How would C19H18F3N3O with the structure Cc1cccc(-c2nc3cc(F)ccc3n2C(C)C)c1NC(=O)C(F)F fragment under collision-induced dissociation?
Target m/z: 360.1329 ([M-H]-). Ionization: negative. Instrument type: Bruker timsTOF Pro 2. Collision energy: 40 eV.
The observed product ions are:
{"mass_to_charge": [235.068,240.095,250.079,255.075,265.067,266.074,278.073,280.070,298.081,300.076,308.121,318.087,322.117,342.122,360.133], "I": [0.04,0.06,0.76,0.08,0.08,1.00,0.07,0.18,0.06,0.59,0.02,0.48,0.05,0.03,0.16]}
